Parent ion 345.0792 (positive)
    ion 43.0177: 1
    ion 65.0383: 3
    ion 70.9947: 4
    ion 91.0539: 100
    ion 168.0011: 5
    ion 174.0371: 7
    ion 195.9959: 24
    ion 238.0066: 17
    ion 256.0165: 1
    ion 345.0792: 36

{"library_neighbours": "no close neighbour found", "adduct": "[M+H]+", "candidate_formulas": "C9H18FN4O5PS (-0.1 ppm), C18H14ClFN2O2 (-2.5 ppm), C9H16F4O9 (-3.3 ppm), C16H13ClF4N2 (+4.6 ppm), C11H13FN6O4S (+4.7 ppm); 59 CHNOPSFCl formulas within 5 ppm", "formula": "C18H14ClFN2O2", "precursor_ion": "C18H15ClFN2O2+", "fragments": "238.0066 C11H6ClFNO2+, 195.9959 C9H4ClFNO+, 91.0539 C7H7+", "groups": "amide; benzene ring; aryl fluoride; aryl chloride", "smiles": "Cc1onc(-c2c(F)cccc2Cl)c1C(=O)NCc1ccccc1", "instrument": "Orbitrap ID-X", "collision_energy": "merged NCE 20/30/60"}
